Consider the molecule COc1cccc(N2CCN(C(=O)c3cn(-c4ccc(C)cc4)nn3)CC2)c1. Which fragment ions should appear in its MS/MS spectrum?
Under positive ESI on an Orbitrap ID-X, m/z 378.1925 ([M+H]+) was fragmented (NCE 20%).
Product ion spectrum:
158.060 ... 13 (C10H8NO+)
160.076 ... 100 (C10H10NO+)
191.118 ... 33 (C11H15N2O+)
193.134 ... 6 (C11H17N2O+)
217.097 ... 15 (C12H13N2O2+)
219.113 ... 4 (C12H15N2O2+)
307.144 ... 5
378.192 ... 5 (C21H24N5O2+)
